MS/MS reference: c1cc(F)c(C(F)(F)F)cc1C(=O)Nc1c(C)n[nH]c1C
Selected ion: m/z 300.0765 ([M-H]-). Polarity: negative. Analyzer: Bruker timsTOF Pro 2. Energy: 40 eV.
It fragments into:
0-5%	123.005 [C7HF2-]	198.017	218.023
5-30%	92.996
30-100%	136.052 [C6H6N3O-]	143.011 [C7H2F3-]	163.018 [C7H3F4-]
